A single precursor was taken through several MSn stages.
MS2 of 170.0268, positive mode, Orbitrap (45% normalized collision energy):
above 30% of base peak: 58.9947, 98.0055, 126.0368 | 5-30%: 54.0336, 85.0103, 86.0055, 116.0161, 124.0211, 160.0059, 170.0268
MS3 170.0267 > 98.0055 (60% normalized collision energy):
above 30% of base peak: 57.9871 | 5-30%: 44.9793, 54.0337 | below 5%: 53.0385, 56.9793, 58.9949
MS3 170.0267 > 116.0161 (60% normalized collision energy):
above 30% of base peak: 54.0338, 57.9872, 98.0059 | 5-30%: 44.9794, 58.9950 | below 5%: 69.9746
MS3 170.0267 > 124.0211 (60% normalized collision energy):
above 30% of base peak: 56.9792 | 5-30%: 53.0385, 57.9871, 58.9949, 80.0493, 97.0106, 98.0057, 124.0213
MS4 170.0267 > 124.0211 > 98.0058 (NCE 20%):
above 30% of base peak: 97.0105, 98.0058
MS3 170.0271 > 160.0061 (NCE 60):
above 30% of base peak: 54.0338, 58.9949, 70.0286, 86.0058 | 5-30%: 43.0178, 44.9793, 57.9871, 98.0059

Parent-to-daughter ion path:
C7H8NO2S+ -(C3H4O2)-> C4H4NS+
C7H8NO2S+ -(C3H2O)-> C4H6NOS+
C7H8NO2S+ -(CH2O2)-> C6H6NS+ -(C2H2)-> C4H4NS+
{"adduct": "[M+H]+", "formula": "C7H7NO2S", "smiles": "O=C(O)c1cnc(C2CC2)s1"}
